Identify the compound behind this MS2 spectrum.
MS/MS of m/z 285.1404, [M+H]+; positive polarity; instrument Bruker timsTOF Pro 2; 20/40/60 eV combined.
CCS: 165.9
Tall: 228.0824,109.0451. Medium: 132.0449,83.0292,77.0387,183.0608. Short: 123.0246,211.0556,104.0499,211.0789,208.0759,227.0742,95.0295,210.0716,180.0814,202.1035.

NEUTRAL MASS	284.1325
PRECURSOR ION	C17H18FN2O+
FRAGMENTS	228.0824 C14H11FNO+; 211.0789 C14H10FN+; 211.0556 C14H8FO+; 183.0608 C13H8F+; 132.0449 C8H6NO+; 109.0451 C7H6F+; 104.0499 C7H6N+; 77.0387 C6H5+
DIAGNOSTIC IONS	109.0451 = fluorobenzyl, 77.0387 = phenyl
FORMULA	C17H17FN2O
RDBE	10
GROUPS	amide; aniline nitrogen; benzene ring; aryl fluoride
SMILES	O=C(NC1CC1)c1ccccc1NCc1cccc(F)c1
